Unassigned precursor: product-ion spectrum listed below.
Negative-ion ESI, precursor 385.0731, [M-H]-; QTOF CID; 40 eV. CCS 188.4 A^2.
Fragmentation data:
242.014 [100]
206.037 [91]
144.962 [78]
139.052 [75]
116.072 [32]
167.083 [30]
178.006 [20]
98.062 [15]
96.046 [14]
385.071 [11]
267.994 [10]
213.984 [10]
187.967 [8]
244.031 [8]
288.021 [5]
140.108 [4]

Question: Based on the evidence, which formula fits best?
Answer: C17H20Cl2N2O4
Question: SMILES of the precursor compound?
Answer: c1c(Cl)cc(Cl)cc1C(=O)N1CCCC1C(=O)NC(C)CCC(=O)O
